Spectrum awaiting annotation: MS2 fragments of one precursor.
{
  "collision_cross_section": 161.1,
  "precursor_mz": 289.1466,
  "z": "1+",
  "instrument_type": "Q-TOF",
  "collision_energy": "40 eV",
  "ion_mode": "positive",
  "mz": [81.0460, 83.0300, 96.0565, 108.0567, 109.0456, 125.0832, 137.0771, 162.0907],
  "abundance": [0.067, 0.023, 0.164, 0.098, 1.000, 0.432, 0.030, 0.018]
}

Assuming [M+H]+, subtracting the adduct gives 289.1466 - 1.0073 = 288.1393 Da for the neutral.
Mass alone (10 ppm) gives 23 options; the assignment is C15H17FN4O, error +2.4 ppm, RDBE 9.
Interpretation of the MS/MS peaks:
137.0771 C9H10F+, loss of C6H8N4O
109.0456 C7H6F+, loss of C8H12N4O; fluorobenzyl
Substructures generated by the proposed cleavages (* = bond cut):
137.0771 *C(C)Cc1cccc(F)c1
109.0456 *Cc1cccc(F)c1
All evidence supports C15H17FN4O with the connectivity c1(CC(C)C(=O)NCc2nccc(N)n2)cccc(F)c1.
